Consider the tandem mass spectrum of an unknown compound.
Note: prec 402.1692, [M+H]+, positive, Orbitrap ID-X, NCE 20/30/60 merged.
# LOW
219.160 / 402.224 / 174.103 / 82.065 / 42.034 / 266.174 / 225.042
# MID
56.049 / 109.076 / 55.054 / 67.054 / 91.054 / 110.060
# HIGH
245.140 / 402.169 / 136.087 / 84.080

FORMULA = C20H24ClN5O2
SMILES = COc1ccc(Cl)cc1NC(=O)N1CCC(N(c2ccncn2)C2CC2)CC1
